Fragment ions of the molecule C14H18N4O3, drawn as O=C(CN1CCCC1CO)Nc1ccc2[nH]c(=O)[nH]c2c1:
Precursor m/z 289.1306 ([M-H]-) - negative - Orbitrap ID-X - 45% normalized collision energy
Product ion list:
41.9981;49 [CNO-] / 120.0562;89 [C6H6N3-] / 146.0355;27 [C7H4N3O-] / 147.0432;112 [C7H5N3O-] / 148.0510;999 [C7H6N3O-]
